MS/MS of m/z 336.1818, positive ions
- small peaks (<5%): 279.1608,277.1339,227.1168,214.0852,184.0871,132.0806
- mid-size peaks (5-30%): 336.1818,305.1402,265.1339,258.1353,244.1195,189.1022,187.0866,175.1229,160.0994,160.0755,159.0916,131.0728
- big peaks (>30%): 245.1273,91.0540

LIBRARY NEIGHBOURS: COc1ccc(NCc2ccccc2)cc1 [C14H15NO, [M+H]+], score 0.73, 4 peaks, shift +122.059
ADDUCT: [M+H]+
NEUTRAL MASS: 335.1746
CANDIDATE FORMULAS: C19H21N5O (-0.3 ppm), C19H29NS2 (+1.1 ppm), C13H26ClF4N3 (-1.8 ppm), C16H30FNOS2 (-2.3 ppm), C18H25NO5 (+3.7 ppm); 13 CHNOPSFCl formulas within 5 ppm
FORMULA: C19H21N5O
DIAGNOSTIC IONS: 91.0540 = benzyl/tropylium
SMILES: Cc1ccc(Nc2n[nH]nc2C(=O)N(C)Cc2ccccc2)cc1C
NAME: N-benzyl-5-((3,4-dimethylphenyl)amino)-N-methyl-1H-1,2,3-triazole-4-carboxamide
INSTRUMENT: Orbitrap ID-X
COLLISION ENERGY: merged NCE 20/30/60
